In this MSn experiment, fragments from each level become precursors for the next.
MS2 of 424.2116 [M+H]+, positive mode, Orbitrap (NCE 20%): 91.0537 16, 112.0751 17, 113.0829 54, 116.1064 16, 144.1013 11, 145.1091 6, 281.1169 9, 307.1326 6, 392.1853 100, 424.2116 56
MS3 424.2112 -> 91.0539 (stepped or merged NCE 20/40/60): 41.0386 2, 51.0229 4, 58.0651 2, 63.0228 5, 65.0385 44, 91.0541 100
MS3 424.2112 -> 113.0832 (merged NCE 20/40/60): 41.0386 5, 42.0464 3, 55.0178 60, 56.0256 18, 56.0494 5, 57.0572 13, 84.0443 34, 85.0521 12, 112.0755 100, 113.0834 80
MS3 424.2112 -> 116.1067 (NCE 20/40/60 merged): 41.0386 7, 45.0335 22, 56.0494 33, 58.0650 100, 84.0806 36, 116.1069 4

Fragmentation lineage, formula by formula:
C25H30NO5+ -(C18H23NO5)-> C7H7+
C25H30NO5+ -(C19H19O4)-> C6H11NO+
C25H30NO5+ -(C19H16O4)-> C6H14NO+
formula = C25H29NO5
smiles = COCCCNC(=O)C(C)Oc1cc(C)cc2oc(=O)c(Cc3ccccc3)c(C)c12
